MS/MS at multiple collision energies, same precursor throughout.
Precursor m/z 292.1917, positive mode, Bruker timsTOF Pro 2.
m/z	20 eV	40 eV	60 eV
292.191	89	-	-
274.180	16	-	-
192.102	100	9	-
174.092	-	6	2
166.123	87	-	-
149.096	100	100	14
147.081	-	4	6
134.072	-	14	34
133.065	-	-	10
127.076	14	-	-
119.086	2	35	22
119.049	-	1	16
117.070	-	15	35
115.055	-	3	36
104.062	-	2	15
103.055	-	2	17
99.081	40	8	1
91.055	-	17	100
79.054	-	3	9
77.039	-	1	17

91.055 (C7H7+) becomes the base peak at high energy, while 192.102 (C11H14NO2+) holds that role at low energy.
Adduct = [M+H]+
Fragments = 274.180 C17H24NO2+, 192.102 C11H14NO2+, 166.123 C10H16NO+, 149.096 C10H13O+, 134.072 C9H10O+, 127.076 C7H11O2+, 119.086 C9H11+, 119.049 C8H7O+
Formula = C17H25NO3
Smiles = COc1cc(CCNC(=O)C2CCCOC2C)ccc1C
